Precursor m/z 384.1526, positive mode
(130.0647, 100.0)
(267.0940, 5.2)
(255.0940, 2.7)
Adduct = [M+H]+
Formula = C21H19F2N3O2
Smiles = c1ccc2[nH]c(CN(C)C(=O)C3CC(=O)N(c4c(F)cccc4F)C3)cc2c1
Instrument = Orbitrap ID-X
Collision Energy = NCE 15%
